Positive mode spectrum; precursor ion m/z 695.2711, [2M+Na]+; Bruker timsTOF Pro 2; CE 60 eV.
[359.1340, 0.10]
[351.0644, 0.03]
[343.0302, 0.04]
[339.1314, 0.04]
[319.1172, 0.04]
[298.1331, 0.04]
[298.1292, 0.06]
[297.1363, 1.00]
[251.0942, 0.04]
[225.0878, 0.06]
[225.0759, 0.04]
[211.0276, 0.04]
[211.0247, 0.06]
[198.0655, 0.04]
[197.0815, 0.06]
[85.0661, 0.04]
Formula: C16H18F2N4O2
Fragments: 85.0661 C5H9O+
Name: N-[5-(difluoromethyl)-1-phenyl-1H-pyrazol-4-yl]-3-ethoxyazetidine-1-carboxamide
Smiles: CCOC1CN(C(=O)Nc2cnn(-c3ccccc3)c2C(F)F)C1
